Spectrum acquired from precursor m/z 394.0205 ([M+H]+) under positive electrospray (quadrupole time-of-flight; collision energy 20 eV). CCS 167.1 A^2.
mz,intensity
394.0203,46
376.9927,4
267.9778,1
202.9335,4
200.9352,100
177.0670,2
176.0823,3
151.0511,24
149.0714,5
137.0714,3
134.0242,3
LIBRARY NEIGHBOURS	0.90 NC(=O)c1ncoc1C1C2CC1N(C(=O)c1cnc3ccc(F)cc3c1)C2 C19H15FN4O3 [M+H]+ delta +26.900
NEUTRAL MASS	393.0124
FORMULA	C16H13BrFN3O3
SMILES	Fc1ccc(Br)c(C(=O)N2CC3CC2C3c2ocnc2C(N)=O)c1
